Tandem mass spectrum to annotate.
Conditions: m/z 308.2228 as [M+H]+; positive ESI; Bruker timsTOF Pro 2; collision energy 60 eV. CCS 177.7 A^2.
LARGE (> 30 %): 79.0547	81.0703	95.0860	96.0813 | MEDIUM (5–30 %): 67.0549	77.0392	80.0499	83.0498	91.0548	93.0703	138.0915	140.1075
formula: C18H29NO3
smiles: CC(C)=CC1C(C(=O)N2CCCC(CCC(=O)O)C2)C1(C)C
